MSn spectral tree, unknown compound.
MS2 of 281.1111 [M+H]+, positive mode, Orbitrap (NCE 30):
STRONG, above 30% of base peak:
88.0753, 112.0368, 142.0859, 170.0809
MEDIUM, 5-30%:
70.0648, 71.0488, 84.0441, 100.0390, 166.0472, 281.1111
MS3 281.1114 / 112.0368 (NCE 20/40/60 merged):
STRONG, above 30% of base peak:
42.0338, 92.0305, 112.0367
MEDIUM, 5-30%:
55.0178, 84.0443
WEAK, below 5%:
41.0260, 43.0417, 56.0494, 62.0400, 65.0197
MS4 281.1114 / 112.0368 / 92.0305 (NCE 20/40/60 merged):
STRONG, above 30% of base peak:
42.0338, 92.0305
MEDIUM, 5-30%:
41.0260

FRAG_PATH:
C11H16F3N2O3+, minus C8H11NO3 gives C3H5F3N+, minus FH gives C3H4F2N+
Formula	C11H15F3N2O3
Smiles	O=C1CC(C(=O)N2CC(CO)C2)CN1CC(F)(F)F
